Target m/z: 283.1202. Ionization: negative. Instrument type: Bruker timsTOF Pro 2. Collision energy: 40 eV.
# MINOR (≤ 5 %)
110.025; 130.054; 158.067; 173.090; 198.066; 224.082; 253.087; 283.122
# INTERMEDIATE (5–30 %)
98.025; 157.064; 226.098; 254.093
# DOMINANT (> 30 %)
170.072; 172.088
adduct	[M-H]-
formula	C15H16N4O2
rdbe	10
smiles	Cn1ccnc1-c1cccc(NC(=O)C2CNC(=O)C2)c1
